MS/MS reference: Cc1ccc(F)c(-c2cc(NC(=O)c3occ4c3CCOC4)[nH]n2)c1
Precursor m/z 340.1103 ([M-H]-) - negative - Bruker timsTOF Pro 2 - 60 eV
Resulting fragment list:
strong (>30%): 216.0584 [C11H7FN3O-]
medium (5-30%): 133.0459 196.0515 [C11H6N3O-] 252.0826 200.0643 [C11H7FN3-]
weak (<5%): 190.0771 [C10H9FN3-] 93.0370 93.0351 [C6H5O-]
Ion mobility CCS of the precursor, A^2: 187.0
